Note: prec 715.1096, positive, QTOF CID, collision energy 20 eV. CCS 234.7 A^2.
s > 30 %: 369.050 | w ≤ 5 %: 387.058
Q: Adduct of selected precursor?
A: [2M+Na]+
Q: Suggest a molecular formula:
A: C14H13F3N2O3S
